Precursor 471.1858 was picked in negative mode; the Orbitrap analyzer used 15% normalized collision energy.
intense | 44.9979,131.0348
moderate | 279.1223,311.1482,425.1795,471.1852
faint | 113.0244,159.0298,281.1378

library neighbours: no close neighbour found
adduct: [M+HCOO]-
candidate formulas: C18H22N10O3 (-0.1 ppm), C27H32Cl2 (-1.2 ppm), C23H24F2N4O2 (+2.0 ppm), C25H30O4S (+2.6 ppm), C21H30O9 (-3.3 ppm); 74 CHNOPSFCl formulas within 5 ppm
formula: C21H30O9
fragments: 425.1795 C21H29O9-, 131.0348 C5H7O4-, 44.9979 CHO2-
neutral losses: CH2O2 (formic acid from the adduct) to 425.1795
smiles: C=C(C(=O)OC1CC2(C)C(O)CCC(C=O)C2C(O)C1C(=C)C(=O)OC)C(O)CO
